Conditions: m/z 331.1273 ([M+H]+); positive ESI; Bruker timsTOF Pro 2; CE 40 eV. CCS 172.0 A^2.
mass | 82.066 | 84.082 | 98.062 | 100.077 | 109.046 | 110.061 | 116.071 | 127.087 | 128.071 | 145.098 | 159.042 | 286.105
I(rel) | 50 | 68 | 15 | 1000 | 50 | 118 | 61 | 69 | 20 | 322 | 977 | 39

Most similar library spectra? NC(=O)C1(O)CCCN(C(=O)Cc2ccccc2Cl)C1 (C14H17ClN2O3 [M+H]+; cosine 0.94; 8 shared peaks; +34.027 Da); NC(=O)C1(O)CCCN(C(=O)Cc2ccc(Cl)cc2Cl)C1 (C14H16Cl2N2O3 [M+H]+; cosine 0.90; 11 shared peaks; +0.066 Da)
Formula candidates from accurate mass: C11H27N2O3PS2 (-0.1 ppm), C15H17F3N2O3 (+2.7 ppm), C11H16F2N8S (+4.1 ppm), C18H22N2S2 (-7.3 ppm); 66 CHNOPSFCl formulas within 10 ppm
Which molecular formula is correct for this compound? C15H17F3N2O3
Which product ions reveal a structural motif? 84.082 = tetrahydropyridinium (piperidine type)
Structure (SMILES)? NC(=O)C1(O)CCCN(C(=O)Cc2ccc(C(F)(F)F)cc2)C1
